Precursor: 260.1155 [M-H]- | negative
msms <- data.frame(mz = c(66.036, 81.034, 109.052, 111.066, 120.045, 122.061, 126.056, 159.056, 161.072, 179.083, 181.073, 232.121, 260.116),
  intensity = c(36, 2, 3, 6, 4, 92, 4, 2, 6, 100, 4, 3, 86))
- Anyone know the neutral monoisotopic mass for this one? 261.1226
- Formula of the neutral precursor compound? C12H15N5O2
- Which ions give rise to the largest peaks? 179.083 C9H11N2O2-, 161.072 C9H9N2O-, 122.061 C7H8NO-, 111.066 C4H7N4-, 66.036 C4H4N-
- What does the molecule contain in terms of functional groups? amide
- What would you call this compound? N-methyl-N-[(4H-1,2,4-triazol-3-yl)methyl]-4,5,6,7-tetrahydro-2,1-benzoxazole-3-carboxamide
- Structure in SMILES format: CN(Cc1nnc[nH]1)C(=O)c1onc2c1CCCC2
- MS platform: Bruker timsTOF Pro 2
- Collision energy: stepped 20/40/60 eV
- CCS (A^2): 159.1
